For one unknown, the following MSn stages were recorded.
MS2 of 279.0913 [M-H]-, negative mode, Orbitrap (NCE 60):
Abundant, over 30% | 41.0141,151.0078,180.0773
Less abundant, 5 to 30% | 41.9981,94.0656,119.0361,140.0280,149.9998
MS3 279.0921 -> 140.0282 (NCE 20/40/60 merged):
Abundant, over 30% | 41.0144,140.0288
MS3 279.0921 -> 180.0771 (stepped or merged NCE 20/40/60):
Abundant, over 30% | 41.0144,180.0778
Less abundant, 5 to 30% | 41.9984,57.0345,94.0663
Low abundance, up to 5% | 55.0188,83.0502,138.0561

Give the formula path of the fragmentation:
C12H15N4O2S- -(C7H9NO2)-> C5H6N3S-
{"formula": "C12H16N4O2S", "smiles": "N(C(=O)N1CCC2(O)CC2C1)c1nc(C2CC2)ns1"}
